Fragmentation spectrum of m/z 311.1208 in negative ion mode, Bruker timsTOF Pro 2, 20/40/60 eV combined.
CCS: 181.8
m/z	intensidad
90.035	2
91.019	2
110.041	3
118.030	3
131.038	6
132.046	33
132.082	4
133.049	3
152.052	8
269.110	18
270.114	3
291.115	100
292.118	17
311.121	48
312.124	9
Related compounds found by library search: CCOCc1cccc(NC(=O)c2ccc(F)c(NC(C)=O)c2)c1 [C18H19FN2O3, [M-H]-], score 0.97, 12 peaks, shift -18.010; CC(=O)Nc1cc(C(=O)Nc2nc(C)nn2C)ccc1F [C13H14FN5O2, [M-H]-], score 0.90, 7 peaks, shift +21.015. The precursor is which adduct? [M-H]-. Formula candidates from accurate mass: C18H17FN2O2 (+2.1 ppm), C16H22FO3P (-3.1 ppm), C12H22ClFN2O4 (+9.2 ppm); 39 CHNOPSFCl formulas within 10 ppm. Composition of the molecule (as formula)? C18H17FN2O2. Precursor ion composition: C18H16FN2O2-. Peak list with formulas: 291.115 C18H15N2O2-; 269.110 C16H14FN2O-; 152.052 C8H7FNO-; 132.046 C8H6NO-; 131.038 C8H5NO-. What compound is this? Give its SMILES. N(C(C)=O)c1cc(C(=O)Nc2ccc3c(c2)CCC3)ccc1F.
